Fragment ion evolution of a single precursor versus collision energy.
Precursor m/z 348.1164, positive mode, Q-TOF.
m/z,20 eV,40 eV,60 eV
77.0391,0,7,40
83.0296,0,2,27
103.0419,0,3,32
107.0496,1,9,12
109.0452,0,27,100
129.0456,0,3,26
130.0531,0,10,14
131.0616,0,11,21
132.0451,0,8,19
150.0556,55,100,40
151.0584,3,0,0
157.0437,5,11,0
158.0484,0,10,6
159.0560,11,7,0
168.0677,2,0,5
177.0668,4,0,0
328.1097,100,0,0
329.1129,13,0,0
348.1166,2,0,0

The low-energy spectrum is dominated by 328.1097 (C17H15FN3O3+), the high-energy spectrum by 109.0452 (C7H6F+).
- Ionization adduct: [M+H]+
- Major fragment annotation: 328.1097 C17H15FN3O3+; 130.0531 C8H6N2+; 109.0452 C7H6F+; 107.0496 C7H7O+; 103.0419 C7H5N+; 77.0391 C6H5+
- Composition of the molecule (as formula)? C17H15F2N3O3
- What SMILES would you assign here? FC(F)Oc1ccccc1Cc1noc(-c2noc3c2CCCC3)n1
